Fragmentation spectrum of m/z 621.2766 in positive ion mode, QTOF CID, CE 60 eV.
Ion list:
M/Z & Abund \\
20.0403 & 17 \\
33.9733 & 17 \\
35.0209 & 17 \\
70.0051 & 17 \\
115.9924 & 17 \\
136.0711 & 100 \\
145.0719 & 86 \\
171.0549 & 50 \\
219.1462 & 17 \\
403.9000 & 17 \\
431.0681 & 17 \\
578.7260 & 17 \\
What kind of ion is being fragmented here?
[2M+Na]+
Which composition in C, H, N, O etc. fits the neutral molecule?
C17H18FN3O
Propose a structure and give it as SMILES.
Cc1ccc(CNC(=O)NC2CCc3ccc(F)cc32)nc1
Putative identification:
3-(6-fluoro-2,3-dihydro-1H-inden-1-yl)-1-[(5-methylpyridin-2-yl)methyl]urea
